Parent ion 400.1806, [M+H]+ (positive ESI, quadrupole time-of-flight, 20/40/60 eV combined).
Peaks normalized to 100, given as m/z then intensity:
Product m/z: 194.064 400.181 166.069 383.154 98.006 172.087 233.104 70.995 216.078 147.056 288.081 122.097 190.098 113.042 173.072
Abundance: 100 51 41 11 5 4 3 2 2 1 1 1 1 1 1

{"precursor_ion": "C20H26N5O2S+", "neutral_losses": "H3N (ammonia) to 383.154", "formula": "C20H25N5O2S", "rdbe": "11", "groups": "amide, pyridine, piperazine, thiazole", "smiles": "Cc1nc(C2CCCC2)sc1C(=O)N1CCN(c2ncccc2C(N)=O)CC1"}
